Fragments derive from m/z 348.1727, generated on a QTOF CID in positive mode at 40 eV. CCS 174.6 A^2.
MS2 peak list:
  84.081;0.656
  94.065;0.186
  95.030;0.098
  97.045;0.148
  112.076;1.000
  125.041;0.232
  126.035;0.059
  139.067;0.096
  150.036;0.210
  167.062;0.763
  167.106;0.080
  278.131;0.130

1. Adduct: [M+H]+
2. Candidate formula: C18H22FN3O3
3. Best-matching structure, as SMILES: CC(C)C(=O)N1CCC(c2nc(COc3ccc(F)cc3)no2)CC1
4. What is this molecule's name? 1-(4-{3-[(4-fluorophenoxy)methyl]-1,2,4-oxadiazol-5-yl}piperidin-1-yl)-2-methylpropan-1-one
